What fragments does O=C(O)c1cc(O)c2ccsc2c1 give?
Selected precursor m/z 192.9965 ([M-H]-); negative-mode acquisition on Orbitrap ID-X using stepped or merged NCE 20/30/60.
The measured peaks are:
149.006 100 C8H5OS-
192.996 31 C9H5O3S-
120.004 14 C7H4S-
121.011 7 C7H5S-
80.980 5
89.039 4
